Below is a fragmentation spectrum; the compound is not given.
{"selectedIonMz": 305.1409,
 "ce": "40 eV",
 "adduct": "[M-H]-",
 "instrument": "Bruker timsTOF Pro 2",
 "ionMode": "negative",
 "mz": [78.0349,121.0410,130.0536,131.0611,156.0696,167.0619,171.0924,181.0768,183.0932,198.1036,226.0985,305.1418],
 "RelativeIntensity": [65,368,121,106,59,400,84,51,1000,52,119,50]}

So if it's [M-H]-, the molecule itself is 305.1409 + 1.0073 = 306.1482 Da.
Mass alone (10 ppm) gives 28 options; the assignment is C18H18N4O, error +0.4 ppm, RDBE 12.
Working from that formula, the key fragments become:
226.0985 C13H12N3O-, loss of C5H5N
183.0932 C12H11N2-, loss of C6H6N2O
167.0619 C11H7N2-, loss of C7H10N2O
130.0536 C8H6N2-, loss of C10H11N2O
121.0410 C6H5N2O-, loss of C12H12N2
Conclusion: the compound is O=C(c1ccncc1)N1CCCCC1c1nc2ccccc2[nH]1, formula C18H18N4O.
The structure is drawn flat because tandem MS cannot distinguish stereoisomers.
